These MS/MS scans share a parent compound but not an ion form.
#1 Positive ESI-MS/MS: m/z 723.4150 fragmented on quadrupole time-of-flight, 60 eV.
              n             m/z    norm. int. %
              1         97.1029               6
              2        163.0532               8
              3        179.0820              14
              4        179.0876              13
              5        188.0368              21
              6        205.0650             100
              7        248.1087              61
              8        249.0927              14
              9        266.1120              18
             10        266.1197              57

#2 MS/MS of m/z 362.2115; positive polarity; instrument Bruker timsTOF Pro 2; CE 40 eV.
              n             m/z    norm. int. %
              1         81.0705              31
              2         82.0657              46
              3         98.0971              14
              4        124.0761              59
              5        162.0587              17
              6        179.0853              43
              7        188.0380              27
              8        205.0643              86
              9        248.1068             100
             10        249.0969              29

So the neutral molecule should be 361.2039 from 723.4150 as [2M+H]+; 361.2042 from 362.2115 as [M+H]+.
1. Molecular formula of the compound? C16H31N3O4S
2. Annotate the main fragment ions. from the [M+H]+ precursor, 248.1068 C9H18N3O3S+, 205.0643 C7H13N2O3S+, 124.0761 C7H10NO+, 82.0657 C5H8N+, 81.0705 C6H9+
3. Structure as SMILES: NS(=O)(=O)CC1CCN(C(=O)NCCOC2CCCCCC2)CC1
